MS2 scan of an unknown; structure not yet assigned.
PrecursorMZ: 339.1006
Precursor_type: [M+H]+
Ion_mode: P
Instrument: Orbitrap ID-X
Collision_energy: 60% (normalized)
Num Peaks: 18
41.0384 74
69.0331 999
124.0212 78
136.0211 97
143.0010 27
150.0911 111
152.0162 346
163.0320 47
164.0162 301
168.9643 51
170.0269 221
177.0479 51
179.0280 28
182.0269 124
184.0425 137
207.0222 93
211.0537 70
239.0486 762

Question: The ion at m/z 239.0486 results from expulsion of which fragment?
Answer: C5H8O2
Question: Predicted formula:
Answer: C15H18N2O5S
Question: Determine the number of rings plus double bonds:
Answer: 8
Question: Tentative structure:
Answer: COC(=O)c1c(NC(=O)C2CC2)sc2c1CCN(C(=O)OC)C2
